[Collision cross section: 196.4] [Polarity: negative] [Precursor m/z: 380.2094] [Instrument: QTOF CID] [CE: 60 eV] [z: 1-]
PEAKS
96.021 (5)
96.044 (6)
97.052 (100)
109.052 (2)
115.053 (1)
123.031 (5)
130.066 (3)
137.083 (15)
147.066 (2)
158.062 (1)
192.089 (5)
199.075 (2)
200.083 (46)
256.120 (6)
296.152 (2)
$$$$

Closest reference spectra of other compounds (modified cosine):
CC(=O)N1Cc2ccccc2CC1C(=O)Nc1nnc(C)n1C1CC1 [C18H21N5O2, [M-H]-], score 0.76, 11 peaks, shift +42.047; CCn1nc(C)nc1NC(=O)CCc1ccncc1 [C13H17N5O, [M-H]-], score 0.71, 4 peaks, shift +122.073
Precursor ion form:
[M-H]-
Predicted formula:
C21H27N5O2
What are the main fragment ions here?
256.120 C13H14N5O-; 137.083 C6H9N4-; 123.031 C4H3N4O-; 97.052 C3H5N4-; 96.044 C5H6NO-
What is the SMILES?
Cc1nnc(NC(=O)C2Cc3ccccc3CN2C(=O)CC(C)C)n1C1CC1
